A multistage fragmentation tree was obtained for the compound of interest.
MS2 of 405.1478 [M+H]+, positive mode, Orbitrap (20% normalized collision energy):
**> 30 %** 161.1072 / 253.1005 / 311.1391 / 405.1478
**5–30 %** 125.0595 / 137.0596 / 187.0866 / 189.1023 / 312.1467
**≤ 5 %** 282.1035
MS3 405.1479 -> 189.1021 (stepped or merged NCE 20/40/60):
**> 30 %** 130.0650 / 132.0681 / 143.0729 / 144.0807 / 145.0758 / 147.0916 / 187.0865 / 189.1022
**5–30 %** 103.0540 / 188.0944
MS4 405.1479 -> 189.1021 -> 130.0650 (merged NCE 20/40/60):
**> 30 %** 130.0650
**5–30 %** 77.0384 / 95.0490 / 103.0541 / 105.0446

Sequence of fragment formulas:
C20H25N2O5S+ -(C9H12O4S)-> C11H13N2O+ -(C2H5NO)-> C9H8N+
1. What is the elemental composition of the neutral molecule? C20H24N2O5S
2. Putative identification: N-[1-(ethanesulfonyl)-1,2,3,4-tetrahydroquinolin-6-yl]-2-(2-methoxyphenoxy)acetamide
3. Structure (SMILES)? CCS(=O)(=O)N1CCCc2cc(NC(=O)COc3ccccc3OC)ccc21
